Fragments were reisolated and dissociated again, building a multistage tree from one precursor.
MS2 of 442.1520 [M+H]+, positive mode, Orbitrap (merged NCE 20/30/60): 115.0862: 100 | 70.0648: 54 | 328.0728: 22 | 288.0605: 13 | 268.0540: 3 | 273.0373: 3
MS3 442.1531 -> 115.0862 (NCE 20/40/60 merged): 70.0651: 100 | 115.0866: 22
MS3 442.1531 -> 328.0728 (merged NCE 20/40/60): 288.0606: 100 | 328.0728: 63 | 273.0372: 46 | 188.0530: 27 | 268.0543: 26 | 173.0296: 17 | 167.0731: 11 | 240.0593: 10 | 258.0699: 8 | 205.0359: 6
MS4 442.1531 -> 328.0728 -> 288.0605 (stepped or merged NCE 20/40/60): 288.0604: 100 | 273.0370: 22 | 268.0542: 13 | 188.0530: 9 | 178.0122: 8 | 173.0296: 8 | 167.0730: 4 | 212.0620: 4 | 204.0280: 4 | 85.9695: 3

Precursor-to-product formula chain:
C19H23F3N5O2S+ -(C14H12F3N3OS)-> C5H11N2O+
C19H23F3N5O2S+ -(C5H10N2O)-> C14H13F3N3OS+ -(F2H2)-> C14H11FN3OS+
FORMULA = C19H22F3N5O2S
SMILES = Cc1nc(NC(=O)N2CCCC2C(N)=O)sc1-c1ccnc(C(C)(C)C(F)(F)F)c1
NAME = alpelisib
